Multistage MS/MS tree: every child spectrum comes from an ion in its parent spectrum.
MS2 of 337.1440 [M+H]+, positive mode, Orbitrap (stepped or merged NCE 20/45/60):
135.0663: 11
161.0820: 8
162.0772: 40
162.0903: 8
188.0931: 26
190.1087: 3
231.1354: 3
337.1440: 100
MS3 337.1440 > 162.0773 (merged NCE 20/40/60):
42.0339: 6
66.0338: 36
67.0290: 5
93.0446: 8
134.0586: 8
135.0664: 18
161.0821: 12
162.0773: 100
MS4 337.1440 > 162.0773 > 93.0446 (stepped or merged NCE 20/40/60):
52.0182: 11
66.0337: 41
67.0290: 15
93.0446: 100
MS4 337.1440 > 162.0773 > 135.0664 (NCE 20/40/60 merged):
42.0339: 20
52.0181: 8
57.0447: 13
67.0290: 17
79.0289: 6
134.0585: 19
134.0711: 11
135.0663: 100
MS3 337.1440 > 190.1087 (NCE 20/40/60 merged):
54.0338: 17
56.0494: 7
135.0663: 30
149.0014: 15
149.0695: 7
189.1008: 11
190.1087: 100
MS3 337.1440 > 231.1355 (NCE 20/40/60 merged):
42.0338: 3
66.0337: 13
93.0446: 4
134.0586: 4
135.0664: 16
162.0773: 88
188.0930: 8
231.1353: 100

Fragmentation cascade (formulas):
C14H21N6O2S+ -(C7H13NO2S)-> C7H8N5+ -(CHN)-> C6H7N4+
C14H21N6O2S+ -(C5H9NO2S)-> C9H12N5+
C14H21N6O2S+ -(C3H6O2S)-> C11H15N6+
Formula: C14H20N6O2S
Name: N-methyl-N-[(1-{3-methyl-[1,2,4]triazolo[4,3-b]pyridazin-6-yl}azetidin-3-yl)methyl]cyclopropanesulfonamide
Smiles: Cc1nnc2ccc(N3CC(CN(C)S(=O)(=O)C4CC4)C3)nn12
